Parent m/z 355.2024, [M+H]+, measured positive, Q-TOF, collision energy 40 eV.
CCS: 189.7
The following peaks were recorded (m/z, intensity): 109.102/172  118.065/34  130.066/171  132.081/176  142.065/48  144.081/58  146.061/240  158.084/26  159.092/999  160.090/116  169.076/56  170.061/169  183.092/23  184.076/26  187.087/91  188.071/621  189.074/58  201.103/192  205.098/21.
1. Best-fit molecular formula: C21H26N2O3
2. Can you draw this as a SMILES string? c1[nH]c2ccccc2c1CC(NC(C)=O)C(=O)OCC1CC2CCC1C2
